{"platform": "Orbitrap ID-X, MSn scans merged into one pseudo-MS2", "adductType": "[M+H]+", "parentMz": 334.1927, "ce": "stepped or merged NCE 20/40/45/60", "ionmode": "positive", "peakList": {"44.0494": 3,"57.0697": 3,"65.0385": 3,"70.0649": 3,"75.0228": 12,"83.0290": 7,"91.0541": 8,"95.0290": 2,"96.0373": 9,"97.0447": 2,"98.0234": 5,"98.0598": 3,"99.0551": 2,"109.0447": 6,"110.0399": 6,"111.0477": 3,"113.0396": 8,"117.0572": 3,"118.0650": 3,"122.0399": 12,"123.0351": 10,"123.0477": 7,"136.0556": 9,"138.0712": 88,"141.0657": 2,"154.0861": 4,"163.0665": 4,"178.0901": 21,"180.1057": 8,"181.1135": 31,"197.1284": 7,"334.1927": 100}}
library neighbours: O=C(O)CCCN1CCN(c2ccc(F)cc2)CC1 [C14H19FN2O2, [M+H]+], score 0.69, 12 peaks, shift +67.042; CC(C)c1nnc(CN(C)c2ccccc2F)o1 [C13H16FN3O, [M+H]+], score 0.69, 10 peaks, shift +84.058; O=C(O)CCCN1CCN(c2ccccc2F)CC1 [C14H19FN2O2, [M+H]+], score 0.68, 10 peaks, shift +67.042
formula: C18H24FN3O2
fragments: 181.1135 C10H14FN2+, 178.0901 C10H11FN2+, 138.0712 C8H9FN+
rdbe: 8
smiles: CC(C)CN1C(=O)CC(N2CCN(c3ccc(F)cc3)CC2)C1=O
